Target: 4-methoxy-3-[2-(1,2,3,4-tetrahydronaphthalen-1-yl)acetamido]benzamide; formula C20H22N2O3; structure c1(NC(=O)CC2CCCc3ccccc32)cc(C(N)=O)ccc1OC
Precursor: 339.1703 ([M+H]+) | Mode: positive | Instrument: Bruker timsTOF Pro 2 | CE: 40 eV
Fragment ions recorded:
strong (>30%): 131.086 124.076
medium (5-30%): 91.054 167.082 92.050 129.070 109.053
weak (<5%): 150.056 152.059 145.102
